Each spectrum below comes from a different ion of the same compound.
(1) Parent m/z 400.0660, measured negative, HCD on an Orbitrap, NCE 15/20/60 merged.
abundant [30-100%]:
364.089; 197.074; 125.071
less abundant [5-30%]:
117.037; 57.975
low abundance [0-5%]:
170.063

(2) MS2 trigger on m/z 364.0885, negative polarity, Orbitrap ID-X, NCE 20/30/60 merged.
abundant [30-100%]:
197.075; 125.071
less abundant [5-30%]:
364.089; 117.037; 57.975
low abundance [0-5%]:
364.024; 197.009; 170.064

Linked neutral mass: 365.0966 from 400.0660 as [M+Cl]-, 365.0958 from 364.0885 as [M-H]-
formula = C17H20ClN3O2S
fragments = from the [M-H]- precursor, 197.075 C9H13N2OS-
smiles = Cc1ccc(NC(=O)Cc2csc(NC(=O)C(C)(C)C)n2)cc1Cl
